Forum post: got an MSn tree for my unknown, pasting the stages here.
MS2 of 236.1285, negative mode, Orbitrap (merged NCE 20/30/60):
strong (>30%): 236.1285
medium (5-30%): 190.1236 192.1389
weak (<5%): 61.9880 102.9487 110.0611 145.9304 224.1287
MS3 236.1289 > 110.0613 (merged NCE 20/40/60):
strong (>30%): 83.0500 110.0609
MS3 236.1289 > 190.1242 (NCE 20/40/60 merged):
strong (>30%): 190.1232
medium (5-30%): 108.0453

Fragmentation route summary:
C13H18NO3- -(C7H10O2)-> C6H8NO-
C13H18NO3- -(CH2O2)-> C12H16NO-
Adduct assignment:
[M-H]-
Formula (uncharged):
C13H19NO3
Propose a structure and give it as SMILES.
O=C(O)C1(C(=O)N2CC3CCCCC3C2)CC1
